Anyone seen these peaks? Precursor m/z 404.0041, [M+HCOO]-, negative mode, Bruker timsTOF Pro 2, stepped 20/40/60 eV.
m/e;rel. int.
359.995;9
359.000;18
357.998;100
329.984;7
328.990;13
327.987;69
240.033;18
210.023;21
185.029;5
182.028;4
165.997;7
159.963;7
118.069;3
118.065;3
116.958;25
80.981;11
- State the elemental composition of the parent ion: C15H15ClNO6S2-
- Formula: C14H14ClNO4S2
- Rings/DBs: 8
- Functional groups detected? amide; sulfone; alcohol; benzene ring; thiophene; aryl chloride
- Structure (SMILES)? O=C(NCc1ccc(S(=O)(=O)CCO)cc1)c1ccc(Cl)s1
